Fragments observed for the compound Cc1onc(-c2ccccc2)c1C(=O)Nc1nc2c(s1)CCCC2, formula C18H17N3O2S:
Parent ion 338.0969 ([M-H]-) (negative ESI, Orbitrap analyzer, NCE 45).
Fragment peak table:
Peak m/z = 82.0291 116.0499 126.0374 138.0376 152.0403 153.0481 158.0601 172.9708 235.0533 296.0859 310.0645 338.0956
Height = 0.41 0.17 0.19 0.20 0.60 0.84 1.00 0.49 0.25 0.17 0.13 0.69
ann = [C4H4NO-] [C8H6N-] [C6H8NS-] [C7H8NS-] [C7H8N2S-] [C7H9N2S-] [C10H8NO-] - - [C16H14N3OS-] [C16H12N3O2S-] [C18H16N3O2S-]
